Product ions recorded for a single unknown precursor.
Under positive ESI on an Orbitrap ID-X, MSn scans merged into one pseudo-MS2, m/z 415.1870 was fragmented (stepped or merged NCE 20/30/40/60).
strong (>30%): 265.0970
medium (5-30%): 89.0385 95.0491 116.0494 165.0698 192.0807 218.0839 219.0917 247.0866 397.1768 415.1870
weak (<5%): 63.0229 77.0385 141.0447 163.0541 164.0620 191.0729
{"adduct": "[M+H]+", "formula": "C23H22N6O2", "smiles": "c1c(C(=O)Nc2ccn(CC(=O)N(C)C)n2)nn(-c2ccccc2)c1-c1ccccc1"}
